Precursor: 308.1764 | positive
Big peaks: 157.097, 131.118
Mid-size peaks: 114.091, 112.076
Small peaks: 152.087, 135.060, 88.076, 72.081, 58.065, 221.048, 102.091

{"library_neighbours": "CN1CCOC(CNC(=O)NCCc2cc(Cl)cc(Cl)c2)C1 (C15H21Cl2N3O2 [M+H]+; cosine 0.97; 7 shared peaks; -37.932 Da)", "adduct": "[M+H]+", "formula": "C16H22FN3O2", "precursor_ion": "C16H23FN3O2+", "rdbe": "7", "smiles": "CN1CCOC(CNC(=O)NC2CC2c2cccc(F)c2)C1", "instrument": "Orbitrap ID-X", "collision_energy": "NCE 30"}
